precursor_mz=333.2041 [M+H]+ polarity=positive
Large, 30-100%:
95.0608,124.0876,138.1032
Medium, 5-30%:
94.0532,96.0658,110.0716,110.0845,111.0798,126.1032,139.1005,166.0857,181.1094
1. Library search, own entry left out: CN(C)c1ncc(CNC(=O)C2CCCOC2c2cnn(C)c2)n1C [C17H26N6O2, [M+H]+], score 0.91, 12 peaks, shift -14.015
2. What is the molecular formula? C16H24N6O2
3. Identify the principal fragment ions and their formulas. 181.1094 C8H13N4O+, 139.1005 C6H11N4+, 138.1032 C7H12N3+, 126.1032 C6H12N3+, 124.0876 C6H10N3+, 110.0845 C6H10N2+, 95.0608 C5H7N2+, 94.0532 C5H6N2+
4. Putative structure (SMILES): CN(C)c1ncc(CNC(=O)C2CCCOC2c2cn[nH]c2)n1C
5. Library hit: (2R,3R)-N-{[2-(dimethylamino)-1-methyl-1H-imidazol-5-yl]methyl}-2-(1H-pyrazol-4-yl)oxane-3-carboxamide
6. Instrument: Bruker timsTOF Pro 2
7. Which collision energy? 60 eV
8. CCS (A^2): 174.2
